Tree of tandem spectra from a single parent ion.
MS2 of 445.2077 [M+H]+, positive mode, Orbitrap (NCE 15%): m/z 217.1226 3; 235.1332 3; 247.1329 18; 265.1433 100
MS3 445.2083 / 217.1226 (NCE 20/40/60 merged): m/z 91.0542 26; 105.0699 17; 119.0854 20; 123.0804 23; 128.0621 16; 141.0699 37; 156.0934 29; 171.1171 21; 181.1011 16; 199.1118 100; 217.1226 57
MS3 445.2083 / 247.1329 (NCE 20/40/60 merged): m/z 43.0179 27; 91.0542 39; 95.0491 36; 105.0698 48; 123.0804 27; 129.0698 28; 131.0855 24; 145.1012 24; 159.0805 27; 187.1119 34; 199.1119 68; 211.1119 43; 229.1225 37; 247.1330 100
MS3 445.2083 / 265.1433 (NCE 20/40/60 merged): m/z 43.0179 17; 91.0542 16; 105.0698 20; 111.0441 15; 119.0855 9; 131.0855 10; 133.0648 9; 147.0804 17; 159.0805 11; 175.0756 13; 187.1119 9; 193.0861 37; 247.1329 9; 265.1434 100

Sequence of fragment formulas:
C21H33O10+, minus C7H16O8 gives C14H17O2+
C21H33O10+, minus C6H14O7 gives C15H19O3+
C21H33O10+, minus C6H12O6 gives C15H21O4+
{"formula": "C21H32O10", "class": "Prenol lipids / Sesquiterpenoids", "smiles": "CC(C=CC1(O)C2(C)COC1(C)CC(OC1OC(CO)C(O)C(O)C1O)C2)=CC(=O)O", "reported_from": "Juniperus phoenicea"}
